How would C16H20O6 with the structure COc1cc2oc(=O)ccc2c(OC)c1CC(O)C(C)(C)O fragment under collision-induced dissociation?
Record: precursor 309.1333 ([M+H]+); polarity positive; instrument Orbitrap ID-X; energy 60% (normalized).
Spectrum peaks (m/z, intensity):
mz:161.0595 int:13 = C10H9O2+, mz:175.0390 int:16 = C10H7O3+, mz:177.0546 int:29 = C10H9O3+, mz:191.0702 int:32 = C11H11O3+, mz:193.0495 int:26 = C10H9O4+
mz:205.0496 int:100 = C11H9O4+, mz:206.0573 int:14 = C11H10O4+, mz:207.0654 int:14 = C11H11O4+, mz:219.0655 int:36 = C12H11O4+, mz:235.0603 int:45 = C12H11O5+
